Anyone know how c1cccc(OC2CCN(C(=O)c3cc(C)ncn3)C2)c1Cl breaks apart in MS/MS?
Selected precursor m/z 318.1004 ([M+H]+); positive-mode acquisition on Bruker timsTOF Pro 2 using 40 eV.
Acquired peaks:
tall (>30%): 93.0455 [C5H5N2+]. medium (5-30%): 66.0350 [C4H4N+] 95.0611 [C5H7N2+] 121.0401 [C6H5N2O+] 150.0666 [C7H8N3O+]. short (<5%): 96.0451 [C5H6NO+] 190.0981 [C10H12N3O+].
Collision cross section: 170.1
